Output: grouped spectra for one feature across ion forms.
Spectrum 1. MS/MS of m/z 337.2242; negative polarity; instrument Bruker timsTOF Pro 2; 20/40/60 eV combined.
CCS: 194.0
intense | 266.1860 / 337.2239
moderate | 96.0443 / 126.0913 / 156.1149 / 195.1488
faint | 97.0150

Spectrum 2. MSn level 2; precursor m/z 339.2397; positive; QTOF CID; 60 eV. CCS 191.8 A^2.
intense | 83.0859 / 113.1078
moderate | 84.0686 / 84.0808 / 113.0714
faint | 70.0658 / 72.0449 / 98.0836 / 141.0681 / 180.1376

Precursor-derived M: 338.2315 from 337.2242 as [M-H]-, 338.2324 from 339.2397 as [M+H]+.
Give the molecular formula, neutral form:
C17H30N4O3
Fragmentation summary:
from the [M+H]+ precursor, 113.1078 C6H13N2+, 113.0714 C5H9N2O+, 84.0808 C5H10N+, 84.0686 C4H8N2+, 83.0859 C6H11+
Which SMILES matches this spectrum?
CCNC(=O)NC(=O)C(C)N1CCN(C(=O)C2CCCCC2)CC1
